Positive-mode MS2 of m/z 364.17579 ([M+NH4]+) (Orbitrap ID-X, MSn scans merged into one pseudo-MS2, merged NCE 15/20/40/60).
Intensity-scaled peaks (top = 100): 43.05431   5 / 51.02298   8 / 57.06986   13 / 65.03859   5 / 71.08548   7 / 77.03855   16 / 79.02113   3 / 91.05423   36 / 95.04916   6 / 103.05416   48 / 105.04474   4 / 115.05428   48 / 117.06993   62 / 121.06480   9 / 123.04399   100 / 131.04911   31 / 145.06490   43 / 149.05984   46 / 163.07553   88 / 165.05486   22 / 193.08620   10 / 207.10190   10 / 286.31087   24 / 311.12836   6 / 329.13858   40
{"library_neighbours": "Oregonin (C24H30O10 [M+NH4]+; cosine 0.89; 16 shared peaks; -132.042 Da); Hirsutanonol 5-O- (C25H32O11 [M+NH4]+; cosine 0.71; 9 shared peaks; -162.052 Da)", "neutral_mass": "346.1416", "formula": "C19H22O6", "groups": "ketone, phenol, alcohol, benzene ring", "smiles": "O=C(CCc1ccc(O)c(O)c1)CCC(O)Cc1ccc(O)c(O)c1"}
